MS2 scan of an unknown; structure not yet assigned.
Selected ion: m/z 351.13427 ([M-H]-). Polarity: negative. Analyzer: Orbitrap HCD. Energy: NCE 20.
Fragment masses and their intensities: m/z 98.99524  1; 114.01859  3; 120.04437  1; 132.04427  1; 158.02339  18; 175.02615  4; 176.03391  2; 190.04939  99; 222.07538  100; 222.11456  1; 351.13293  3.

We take [M-H]-, so the intact neutral weighs 351.13427 + 1.0073 = 352.1415 Da.
With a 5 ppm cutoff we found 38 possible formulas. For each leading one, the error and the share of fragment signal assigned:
C8H20F4N8OS -0.4 ppm, 91%
C14H21N6O3P +0.8 ppm, 56%
C18H22F2N2OS -1.5 ppm, 92%
C20H20N2O4 -2.2 ppm, 100%
C15H23F3N2O2S -4.8 ppm, 92%
Peak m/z 158.02339 is consistent with C9H4NO2-, a subformula of C20H20N2O4 but not of C18H22F2N2OS.
Taking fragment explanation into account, C20H20N2O4 ranks highest (-2.2 ppm; RDBE 12).
Key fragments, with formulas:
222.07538 C11H12NO4-, loss of C9H7N
190.04939 C10H8NO3-, loss of C10H11NO
158.02339 C9H4NO2-, loss of C11H15NO2
Likely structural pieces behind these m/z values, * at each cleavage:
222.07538 *C(NC(=O)c1ccccc1OC)C(=O)OC
Pretty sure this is COC(=O)C(Cc1c[nH]c2ccccc12)NC(=O)c1ccccc1OC - formula checks out as C20H20N2O4.
